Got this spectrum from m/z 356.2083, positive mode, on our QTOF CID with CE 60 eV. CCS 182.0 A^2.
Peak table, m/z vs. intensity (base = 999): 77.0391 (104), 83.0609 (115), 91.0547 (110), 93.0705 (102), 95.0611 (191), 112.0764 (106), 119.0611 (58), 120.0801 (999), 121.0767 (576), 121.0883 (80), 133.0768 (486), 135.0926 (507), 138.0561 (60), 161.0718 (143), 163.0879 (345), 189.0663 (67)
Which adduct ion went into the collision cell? [M+H]+
Deduce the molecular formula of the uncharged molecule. C19H25N5O2
SMILES: Cc1cc(C)ncc1CNC(=O)C1CCC(=O)N(C)C1c1nccn1C
